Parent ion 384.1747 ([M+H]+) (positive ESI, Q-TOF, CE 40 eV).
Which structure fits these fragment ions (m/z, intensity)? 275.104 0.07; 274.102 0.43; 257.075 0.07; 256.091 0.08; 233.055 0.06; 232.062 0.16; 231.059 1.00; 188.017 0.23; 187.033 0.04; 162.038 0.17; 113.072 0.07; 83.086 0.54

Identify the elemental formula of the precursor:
C21H26N3O2S+
Can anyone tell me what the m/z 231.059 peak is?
C12H11N2OS+
Loss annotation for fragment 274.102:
C7H10O
Anyone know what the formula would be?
C21H25N3O2S
Annotated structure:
O=C(c1nc(-c2ccccc2)cs1)N1CCN(C(=O)C2CCCCC2)CC1
